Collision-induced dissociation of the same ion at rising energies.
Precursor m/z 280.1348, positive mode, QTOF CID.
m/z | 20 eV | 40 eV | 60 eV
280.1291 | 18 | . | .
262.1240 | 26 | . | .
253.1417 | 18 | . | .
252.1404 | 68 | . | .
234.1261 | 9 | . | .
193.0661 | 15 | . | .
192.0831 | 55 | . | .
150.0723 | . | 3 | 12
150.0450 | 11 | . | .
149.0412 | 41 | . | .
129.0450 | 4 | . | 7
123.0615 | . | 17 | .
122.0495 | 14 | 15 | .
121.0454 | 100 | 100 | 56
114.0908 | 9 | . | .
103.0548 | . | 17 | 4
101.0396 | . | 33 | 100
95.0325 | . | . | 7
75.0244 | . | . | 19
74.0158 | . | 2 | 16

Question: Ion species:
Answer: [M+H-CH3OH]+
Question: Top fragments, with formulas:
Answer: 262.1240 C15H17FNO2+, 252.1404 C14H19FNO2+, 193.0661 C11H10FO2+, 192.0831 C11H11FNO+, 150.0723 C9H9FN+, 149.0412 C9H6FO+, 123.0615 C8H8F+, 121.0454 C8H6F+
Question: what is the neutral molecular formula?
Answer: C16H22FNO4
Question: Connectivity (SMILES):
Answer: COC(C)(C(=O)N1CCOC(C(C)O)C1)c1ccccc1F
